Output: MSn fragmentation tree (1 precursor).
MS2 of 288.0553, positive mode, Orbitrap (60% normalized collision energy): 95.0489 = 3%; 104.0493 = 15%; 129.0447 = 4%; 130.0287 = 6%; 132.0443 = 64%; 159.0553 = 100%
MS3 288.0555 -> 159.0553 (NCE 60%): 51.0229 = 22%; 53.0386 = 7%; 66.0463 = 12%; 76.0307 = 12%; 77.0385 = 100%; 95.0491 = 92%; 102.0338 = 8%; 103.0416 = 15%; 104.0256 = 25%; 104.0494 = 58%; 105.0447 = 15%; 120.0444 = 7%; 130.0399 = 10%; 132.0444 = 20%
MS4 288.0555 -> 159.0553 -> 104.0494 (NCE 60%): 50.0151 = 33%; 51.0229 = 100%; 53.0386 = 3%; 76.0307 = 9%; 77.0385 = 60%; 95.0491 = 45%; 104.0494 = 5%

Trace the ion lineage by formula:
C12H10N5O2S+ -(C3H3N3OS)-> C9H7N2O+ -(C2HNO)-> C7H6N+
Which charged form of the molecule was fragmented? [M+H]+
Give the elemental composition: C12H9N5O2S
2D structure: O=C(Cn1ncc2ccccc2c1=O)Nc1nncs1
